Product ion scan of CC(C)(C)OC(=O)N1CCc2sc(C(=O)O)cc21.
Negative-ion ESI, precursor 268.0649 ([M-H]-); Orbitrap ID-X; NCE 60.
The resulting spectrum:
83.9909:14 97.0113:7[C5H5S-] 122.0067:19[C6H4NS-] 123.0144:100[C6H5NS-] 124.0222:12[C6H6NS-]
